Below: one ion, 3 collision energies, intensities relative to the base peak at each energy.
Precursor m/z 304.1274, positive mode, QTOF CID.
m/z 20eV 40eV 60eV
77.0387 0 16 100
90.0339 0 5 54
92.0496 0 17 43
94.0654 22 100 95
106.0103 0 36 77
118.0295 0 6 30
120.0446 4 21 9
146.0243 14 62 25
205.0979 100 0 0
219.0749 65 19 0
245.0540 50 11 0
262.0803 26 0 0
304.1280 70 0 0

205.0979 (C11H13N2O2+) is most intense at low collision energy but is overtaken by 77.0387 (C6H5+) at high collision energy.
Question: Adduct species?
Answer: [M+H]+
Question: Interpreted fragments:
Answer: 262.0803 C10H11F3N3O2+; 245.0540 C10H8F3N2O2+; 219.0749 C9H10F3N2O+; 205.0979 C11H13N2O2+; 146.0243 C8H4NO2+; 120.0446 C7H6NO+; 106.0103 C3H2F2NO+; 94.0654 C6H8N+
Question: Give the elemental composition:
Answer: C13H16F3N3O2
Question: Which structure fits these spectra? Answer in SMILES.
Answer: CC(C)NC(=O)Nc1cccc(C(=O)NCC(F)(F)F)c1
